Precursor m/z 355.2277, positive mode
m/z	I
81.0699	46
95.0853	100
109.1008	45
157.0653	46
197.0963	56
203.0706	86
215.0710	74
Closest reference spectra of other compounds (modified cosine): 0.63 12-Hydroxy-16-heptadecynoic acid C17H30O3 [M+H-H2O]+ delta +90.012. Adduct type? [M+H-2H2O]+. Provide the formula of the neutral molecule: C23H34O5. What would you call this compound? Treprostinil. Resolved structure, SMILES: C(CC(O)CCCCC)C1C(O)CC2Cc3c(cccc3OCC(=O)O)CC21. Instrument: Orbitrap ID-X. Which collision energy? 30% (normalized).
